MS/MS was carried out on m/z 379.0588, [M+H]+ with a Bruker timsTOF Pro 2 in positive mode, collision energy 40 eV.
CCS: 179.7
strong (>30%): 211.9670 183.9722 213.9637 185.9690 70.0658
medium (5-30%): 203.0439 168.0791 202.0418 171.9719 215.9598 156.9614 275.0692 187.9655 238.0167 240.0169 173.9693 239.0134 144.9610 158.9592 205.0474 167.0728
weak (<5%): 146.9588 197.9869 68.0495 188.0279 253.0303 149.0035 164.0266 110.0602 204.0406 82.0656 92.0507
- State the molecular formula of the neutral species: C14H12Cl2N8O
- Which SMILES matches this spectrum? c1(Cl)c(Cl)cccc1-n1nncc1C(=O)N1CCCC1c1nnn[nH]1
